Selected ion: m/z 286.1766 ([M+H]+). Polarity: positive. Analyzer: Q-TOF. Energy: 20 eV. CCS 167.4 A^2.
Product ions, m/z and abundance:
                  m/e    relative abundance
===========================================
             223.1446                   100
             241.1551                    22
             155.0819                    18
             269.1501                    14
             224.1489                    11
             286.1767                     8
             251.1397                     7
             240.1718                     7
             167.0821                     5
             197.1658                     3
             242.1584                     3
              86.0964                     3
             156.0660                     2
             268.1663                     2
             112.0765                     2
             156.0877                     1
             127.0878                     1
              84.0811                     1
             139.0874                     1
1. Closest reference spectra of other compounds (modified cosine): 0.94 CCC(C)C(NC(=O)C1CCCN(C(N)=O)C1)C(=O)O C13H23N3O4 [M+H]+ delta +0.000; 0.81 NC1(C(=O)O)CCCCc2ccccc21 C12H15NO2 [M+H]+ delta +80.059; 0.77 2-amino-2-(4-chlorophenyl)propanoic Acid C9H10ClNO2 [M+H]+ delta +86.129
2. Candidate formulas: C13H23N3O4 (+1.6 ppm), C10H24FN3O5 (-2.4 ppm), C16H22F3N (-3.9 ppm), C13H24ClN5 (-9.5 ppm); 12 CHNOPSFCl formulas within 10 ppm
3. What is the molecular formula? C13H23N3O4
4. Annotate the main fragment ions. 269.1501 C13H21N2O4+, 251.1397 C13H19N2O3+, 241.1551 C12H21N2O3+, 240.1718 C12H22N3O2+, 223.1446 C12H19N2O2+, 197.1658 C11H21N2O+, 167.0821 C8H11N2O2+, 155.0819 C7H11N2O2+
5. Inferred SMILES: CC(C)CC(NC(=O)C1CCCN(C(N)=O)C1)C(=O)O
